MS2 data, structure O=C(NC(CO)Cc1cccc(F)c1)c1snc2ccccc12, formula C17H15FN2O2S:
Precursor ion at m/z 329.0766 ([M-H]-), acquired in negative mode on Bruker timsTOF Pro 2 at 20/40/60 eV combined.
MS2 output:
over 30% at m/z 134.007 [C7H4NS-].
5 to 30% at m/z 194.063 [C10H9FNO2-],84.010 [C3H2NO2-],109.046 [C7H6F-],329.077 [C17H14FN2O2S-].
up to 5% at m/z 132.999 [C7H3NS-].
